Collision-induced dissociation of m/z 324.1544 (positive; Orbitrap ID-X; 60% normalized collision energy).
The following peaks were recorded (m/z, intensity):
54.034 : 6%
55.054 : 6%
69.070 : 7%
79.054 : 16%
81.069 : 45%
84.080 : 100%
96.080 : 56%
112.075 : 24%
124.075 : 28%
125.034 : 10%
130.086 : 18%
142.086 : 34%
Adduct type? [M+H]+
Give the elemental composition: C15H21N3O5
Resolved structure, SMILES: CC1(C(=O)O)CCN(C(=O)C2CCC3(CC2)NC(=O)NC3=O)C1
